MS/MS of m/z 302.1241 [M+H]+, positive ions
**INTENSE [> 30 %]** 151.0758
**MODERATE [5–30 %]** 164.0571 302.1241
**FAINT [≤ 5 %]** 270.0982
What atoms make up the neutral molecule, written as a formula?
C14H15N5O3
Top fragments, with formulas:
164.0571 C6H6N5O+, 151.0758 C9H11O2+
Top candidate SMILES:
n1cc2c(=O)nc(NCc3ccc(OC)c(OC)c3)[nH]c2[nH]1
MS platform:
Bruker timsTOF Pro 2
Which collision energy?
20 eV
CCS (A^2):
169.9
